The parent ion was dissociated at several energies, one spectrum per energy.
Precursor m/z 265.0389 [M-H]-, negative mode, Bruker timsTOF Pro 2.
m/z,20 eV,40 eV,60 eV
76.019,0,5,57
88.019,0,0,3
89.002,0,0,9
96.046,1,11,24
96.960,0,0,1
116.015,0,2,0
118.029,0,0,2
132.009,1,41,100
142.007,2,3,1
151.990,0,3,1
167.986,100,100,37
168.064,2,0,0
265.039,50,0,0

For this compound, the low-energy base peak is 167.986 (C7H3ClNO2-) and the high-energy base peak is 132.009 (C7H2NO2-).
FRAGMENTS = 167.986 C7H3ClNO2-; 132.009 C7H2NO2-; 96.046 C5H6NO-; 76.019 C5H2N-
FORMULA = C12H11ClN2O3
SMILES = Cc1nc(C)c(C(=O)Nc2ccc(Cl)cc2O)o1
